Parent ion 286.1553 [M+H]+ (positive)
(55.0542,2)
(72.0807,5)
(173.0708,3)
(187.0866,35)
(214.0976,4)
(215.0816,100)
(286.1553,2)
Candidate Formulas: C16H19N3O2 (+1.0 ppm), C13H23ClF3N (+3.2 ppm), C8H23N5O4S (+3.3 ppm), C14H24NO3P (-4.8 ppm); 11 CHNOPSFCl formulas within 5 ppm
Formula: C16H19N3O2
Precursor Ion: C16H20N3O2+
Fragments: 215.0816 C12H11N2O2+; 214.0976 C12H12N3O+; 187.0866 C11H11N2O+; 173.0708 C10H9N2O+; 72.0807 C4H10N+
Smiles: CC1CC1NC(=O)CCCc1nc2ccccc2c(=O)[nH]1
Instrument: Orbitrap ID-X
Collision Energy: 30% (normalized)
